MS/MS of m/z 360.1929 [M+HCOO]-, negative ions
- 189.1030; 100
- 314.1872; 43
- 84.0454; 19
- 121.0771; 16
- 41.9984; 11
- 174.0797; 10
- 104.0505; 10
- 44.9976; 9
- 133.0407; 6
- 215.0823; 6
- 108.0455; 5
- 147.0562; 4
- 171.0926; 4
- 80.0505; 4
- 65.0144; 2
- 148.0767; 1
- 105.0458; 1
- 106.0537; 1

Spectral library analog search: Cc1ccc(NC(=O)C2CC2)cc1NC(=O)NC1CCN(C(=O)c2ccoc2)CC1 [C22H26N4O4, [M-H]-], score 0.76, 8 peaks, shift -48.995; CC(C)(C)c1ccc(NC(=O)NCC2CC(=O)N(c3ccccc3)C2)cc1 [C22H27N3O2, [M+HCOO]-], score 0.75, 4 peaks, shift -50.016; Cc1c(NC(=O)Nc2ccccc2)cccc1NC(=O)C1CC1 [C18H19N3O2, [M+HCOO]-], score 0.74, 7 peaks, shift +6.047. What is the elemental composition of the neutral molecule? C18H25N3O2. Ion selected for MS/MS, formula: C19H26N3O4-. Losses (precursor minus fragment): CH2O2 (formic acid from the adduct) to 314.1872. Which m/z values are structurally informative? 41.9984 = cyanate. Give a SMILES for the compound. Cc1ccc(NC(=O)NC2CCCCC2)cc1NC(=O)C1CC1. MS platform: Orbitrap ID-X, MSn scans merged into one pseudo-MS2. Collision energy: stepped or merged NCE 15/20/40/60.
